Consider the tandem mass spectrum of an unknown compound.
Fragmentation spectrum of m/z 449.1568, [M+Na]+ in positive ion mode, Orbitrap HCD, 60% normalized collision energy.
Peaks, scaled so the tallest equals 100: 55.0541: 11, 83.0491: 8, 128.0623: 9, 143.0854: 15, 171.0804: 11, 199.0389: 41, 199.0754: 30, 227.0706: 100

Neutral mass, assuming [M+Na]+: 449.1568 - 22.9892 = 426.1676 Da.
For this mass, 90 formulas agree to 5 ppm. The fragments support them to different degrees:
C22H28F2O4S -0.1 ppm, 100%
C18H19FN10O2 -0.2 ppm, 100%
C24H26O7 -0.6 ppm, 100%
C20H22F4N4O2 -0.7 ppm, 100%
Tie-break: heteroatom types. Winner C24H26O7 (-0.6 ppm, RDBE 12); runner-up C22H28F2O4S needs more element kinds.
Assigned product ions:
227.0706 C14H11O3+, loss of C10H15NaO4
199.0754 C13H11O2+, loss of C11H15NaO5
171.0804 C12H11O+, loss of C12H15NaO6
83.0491 C5H7O+, loss of C19H19NaO6
55.0541 C4H7+, loss of C20H19NaO7
What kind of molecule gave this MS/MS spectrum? Phenylpropanoids and polyketides > Coumarins and derivatives > Furanocoumarins
Hit: 3'-Angeloyloxy-4'-senecioyloxy-2',3'-dihydrooroselol, C24H26O7, C(C(=O)OC(C)(C)C1Oc2ccc3ccc(=O)oc3c2C1OC(=O)C(C)=CC)=C(C)C
